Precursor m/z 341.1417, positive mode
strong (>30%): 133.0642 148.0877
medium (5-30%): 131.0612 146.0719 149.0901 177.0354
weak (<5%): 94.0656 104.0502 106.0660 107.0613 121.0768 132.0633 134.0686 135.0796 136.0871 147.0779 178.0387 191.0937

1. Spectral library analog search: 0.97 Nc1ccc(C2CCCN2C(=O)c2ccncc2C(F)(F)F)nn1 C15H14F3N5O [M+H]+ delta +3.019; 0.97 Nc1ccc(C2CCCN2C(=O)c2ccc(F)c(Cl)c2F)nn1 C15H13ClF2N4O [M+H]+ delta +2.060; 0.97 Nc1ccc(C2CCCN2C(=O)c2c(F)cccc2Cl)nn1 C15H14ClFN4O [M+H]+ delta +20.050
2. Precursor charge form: [M+H]+
3. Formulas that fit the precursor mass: C7H20ClF3N8O2 (-1.6 ppm), C18H17FN4O2 (+2.6 ppm), C18H26ClO2P (-4.3 ppm), C20H20O5 (+9.8 ppm); 61 CHNOPSFCl formulas within 10 ppm
4. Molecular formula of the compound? C18H17FN4O2
5. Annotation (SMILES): N1(C(=O)c2oc3ccc(F)cc3c2C)CCCC1c1ccc(N)nn1
6. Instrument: Bruker timsTOF Pro 2
7. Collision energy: 40 eV
8. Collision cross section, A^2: 182.2
